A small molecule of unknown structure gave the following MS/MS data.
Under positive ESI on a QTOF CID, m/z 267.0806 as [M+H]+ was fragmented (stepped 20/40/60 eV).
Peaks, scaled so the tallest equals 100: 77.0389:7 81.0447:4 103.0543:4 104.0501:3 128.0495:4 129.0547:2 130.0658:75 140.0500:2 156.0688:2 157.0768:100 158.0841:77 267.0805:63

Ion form [M+H]+; neutral M computed as 267.0806 - 1.0073 = 266.0733.
Mass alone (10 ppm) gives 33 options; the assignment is C12H14N2O3S, error +3.0 ppm, RDBE 7.
Product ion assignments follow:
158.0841 C10H10N2+, loss of C2H5O3S
157.0768 C10H9N2+, loss of C2H6O3S
128.0495 C9H6N+, loss of C3H9NO3S
81.0447 C4H5N2+, loss of C8H10O3S
77.0389 C6H5+, loss of C6H10N2O3S; phenyl
Bond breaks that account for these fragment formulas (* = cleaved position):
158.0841 *Cc1cnn(-c2ccccc2)c1
157.0768 *Cc1cnn(-c2ccccc2)c1
81.0447 *Cc1cnn(*)c1
77.0389 *c1ccccc1
The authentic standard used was 2-[(1-phenyl-1H-pyrazol-4-yl)methanesulfonyl]ethan-1-ol, C12H14N2O3S, SMILES O=S(=O)(CCO)Cc1cnn(-c2ccccc2)c1.
